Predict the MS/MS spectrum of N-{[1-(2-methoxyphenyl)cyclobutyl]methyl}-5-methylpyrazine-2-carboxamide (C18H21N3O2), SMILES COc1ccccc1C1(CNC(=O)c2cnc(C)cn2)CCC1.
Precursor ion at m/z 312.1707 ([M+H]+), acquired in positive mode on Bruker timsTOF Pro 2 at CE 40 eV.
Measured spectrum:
abundant, >30%: 91.054, 121.065. less abundant, 5-30%: 93.045, 93.070. low abundance, <5%: 77.039, 95.060, 138.067, 145.065, 146.073, 147.080, 160.089, 175.112.
